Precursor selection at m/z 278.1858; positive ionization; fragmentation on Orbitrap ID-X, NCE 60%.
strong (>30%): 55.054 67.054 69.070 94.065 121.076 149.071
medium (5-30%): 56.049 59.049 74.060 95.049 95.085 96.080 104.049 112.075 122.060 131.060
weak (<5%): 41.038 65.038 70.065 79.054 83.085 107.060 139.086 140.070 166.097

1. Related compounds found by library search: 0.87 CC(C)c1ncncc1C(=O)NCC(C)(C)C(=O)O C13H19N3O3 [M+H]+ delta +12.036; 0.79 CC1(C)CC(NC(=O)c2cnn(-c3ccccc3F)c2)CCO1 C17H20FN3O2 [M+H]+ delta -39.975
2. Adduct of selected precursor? [M+H]+
3. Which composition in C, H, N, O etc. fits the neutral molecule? C15H23N3O2
4. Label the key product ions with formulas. 149.071 C8H9N2O+; 121.076 C7H9N2+; 94.065 C6H8N+; 67.054 C5H7+; 55.054 C4H7+
5. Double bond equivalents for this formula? 6
6. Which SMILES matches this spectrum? CC(C)c1ncncc1C(=O)NC1CCOC(C)(C)C1
